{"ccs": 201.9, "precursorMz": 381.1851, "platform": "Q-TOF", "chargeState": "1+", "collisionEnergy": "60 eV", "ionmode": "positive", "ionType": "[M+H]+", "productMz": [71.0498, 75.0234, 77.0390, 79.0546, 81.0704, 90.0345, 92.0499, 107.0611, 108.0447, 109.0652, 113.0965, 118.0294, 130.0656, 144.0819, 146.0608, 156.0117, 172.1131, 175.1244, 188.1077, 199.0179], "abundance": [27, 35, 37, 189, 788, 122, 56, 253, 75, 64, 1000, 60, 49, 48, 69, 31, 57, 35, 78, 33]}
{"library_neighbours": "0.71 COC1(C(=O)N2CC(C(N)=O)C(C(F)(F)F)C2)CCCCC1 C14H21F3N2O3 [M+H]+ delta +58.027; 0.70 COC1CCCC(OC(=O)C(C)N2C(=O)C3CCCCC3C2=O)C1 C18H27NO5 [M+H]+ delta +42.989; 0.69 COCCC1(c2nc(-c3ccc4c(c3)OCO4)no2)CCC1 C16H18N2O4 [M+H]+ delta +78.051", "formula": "C19H28N2O4S", "smiles": "COC1(C(=O)Nc2ccc(S(=O)(=O)NC3CCCC3)cc2)CCCCC1"}
